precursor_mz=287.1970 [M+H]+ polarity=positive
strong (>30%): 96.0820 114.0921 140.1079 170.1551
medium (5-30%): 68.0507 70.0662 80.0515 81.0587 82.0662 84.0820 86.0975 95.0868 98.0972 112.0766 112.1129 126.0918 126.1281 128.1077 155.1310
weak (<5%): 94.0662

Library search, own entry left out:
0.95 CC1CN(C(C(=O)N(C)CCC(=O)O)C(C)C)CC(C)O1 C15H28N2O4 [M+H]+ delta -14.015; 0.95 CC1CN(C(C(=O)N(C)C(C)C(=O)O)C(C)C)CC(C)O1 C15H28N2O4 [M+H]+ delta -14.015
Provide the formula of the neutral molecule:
C14H26N2O4
Can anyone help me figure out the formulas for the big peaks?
170.1551 C10H20NO+; 114.0921 C6H12NO+; 96.0820 C6H10N+
The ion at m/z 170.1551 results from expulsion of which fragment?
C4H7NO3
Which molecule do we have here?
2-[2-(2,6-dimethylmorpholin-4-yl)-N,3-dimethylbutanamido]acetic acid
In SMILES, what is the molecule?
CC1CN(C(C(=O)N(C)CC(=O)O)C(C)C)CC(C)O1
Instrument:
Bruker timsTOF Pro 2
CE:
60 eV
CCS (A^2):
165.7
